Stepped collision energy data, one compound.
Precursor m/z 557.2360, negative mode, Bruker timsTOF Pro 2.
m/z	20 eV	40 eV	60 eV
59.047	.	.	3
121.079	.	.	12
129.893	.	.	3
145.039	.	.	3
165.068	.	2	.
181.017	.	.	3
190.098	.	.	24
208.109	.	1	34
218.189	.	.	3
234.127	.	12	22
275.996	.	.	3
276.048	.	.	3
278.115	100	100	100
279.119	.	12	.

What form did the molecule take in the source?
[2M-H]-
Propose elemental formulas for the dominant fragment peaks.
278.115 C13H16N3O4-; 208.109 C10H14N3O2-; 190.098 C10H12N3O-; 121.079 C7H9N2-
Formula:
C13H17N3O4
Write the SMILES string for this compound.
C(C)(C)c1ncncc1C(=O)N1CCOC(C(=O)O)C1
